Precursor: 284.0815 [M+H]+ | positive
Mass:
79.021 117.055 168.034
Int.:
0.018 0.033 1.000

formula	C10H13N5O3S
fragments	168.034 C5H6N5S+; 117.055 C5H9O3+
smiles	Nc1nc(S)c2ncn(C3CC(O)C(CO)O3)c2n1
instrument	Orbitrap ID-X
collision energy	15% (normalized)
